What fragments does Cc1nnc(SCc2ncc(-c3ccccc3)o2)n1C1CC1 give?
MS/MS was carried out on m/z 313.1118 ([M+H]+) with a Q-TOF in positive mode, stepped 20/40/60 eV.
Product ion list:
# 30-100%
103.054, 158.060
# 5-30%
77.038, 105.034, 313.112
CCS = 175.1
